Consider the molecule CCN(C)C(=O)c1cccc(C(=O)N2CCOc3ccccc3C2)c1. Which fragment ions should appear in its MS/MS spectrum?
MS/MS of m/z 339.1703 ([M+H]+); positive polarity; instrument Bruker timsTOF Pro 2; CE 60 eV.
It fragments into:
(75.0234 18) | (77.0394 25) | (79.0548 9) | (86.0606 24) | (91.0546 15) | (103.0184 23) | (103.0548 9) | (105.0341 53) | (105.0709 18) | (118.0657 13) | (119.0733 11) | (133.0293 100) | (146.0611 30) | (147.0687 36) | (174.0559 9) | (190.0871 15)
